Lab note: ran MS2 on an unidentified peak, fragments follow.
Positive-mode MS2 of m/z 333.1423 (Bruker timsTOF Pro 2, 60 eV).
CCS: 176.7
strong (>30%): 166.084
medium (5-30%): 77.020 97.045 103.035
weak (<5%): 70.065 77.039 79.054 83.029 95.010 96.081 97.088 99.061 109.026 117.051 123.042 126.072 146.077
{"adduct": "[M+H]+", "neutral_mass": "332.1348", "precursor_ion": "C15H20F3N2O3+", "fragments": "166.084 C7H11F3N+, 123.042 C5H6F3+, 117.051 C6H7F2+, 103.035 C5H5F2+, 97.045 C6H6F+, 79.054 C6H7+, 77.039 C6H5+, 77.020 C3H3F2+", "diagnostic_ions": "77.039 = phenyl", "formula": "C15H19F3N2O3", "rdbe": "6", "groups": "amide; phenol; methoxy; tertiary amine; benzene ring; piperidine; trifluoromethyl", "smiles": "COc1ccc(O)c(NC(=O)CN2CCC(C(F)(F)F)CC2)c1"}
